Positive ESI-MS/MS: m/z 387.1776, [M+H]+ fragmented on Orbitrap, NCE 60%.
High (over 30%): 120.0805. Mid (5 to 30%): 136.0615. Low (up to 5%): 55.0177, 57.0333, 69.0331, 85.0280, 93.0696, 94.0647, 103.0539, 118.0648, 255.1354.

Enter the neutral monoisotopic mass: 386.1703
Interpret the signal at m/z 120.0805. C8H10N+
Predicted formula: C18H22N6O4
Structure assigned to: APNEA
Q: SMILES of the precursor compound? Nc1ccc(CCNc2ncnc3c2ncn3C2OC(CO)C(O)C2O)cc1
